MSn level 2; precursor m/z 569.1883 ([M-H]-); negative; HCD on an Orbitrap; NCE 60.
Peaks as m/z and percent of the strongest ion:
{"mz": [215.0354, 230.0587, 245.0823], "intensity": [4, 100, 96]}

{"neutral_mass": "570.1949", "precursor_ion": "C26H33O14-", "fragments": "245.0823 C14H13O4-; 230.0587 C13H10O4-", "formula": "C26H34O14", "rdbe": "10", "class": "Organooxygen compounds", "np_class": "Polyketides; Naphthalenes; Naphthalenes and derivatives", "groups": "ketone; phenol; alcohol; methoxy; glycoside; benzene ring", "name": "Torachrysone gentiobioside", "smiles": "C(O)C1OC(OCC2OC(Oc3cc(OC)cc4cc(C)c(C(C)=O)c(O)c34)C(O)C(O)C2O)C(O)C(O)C1O", "main_genus": "Senna"}
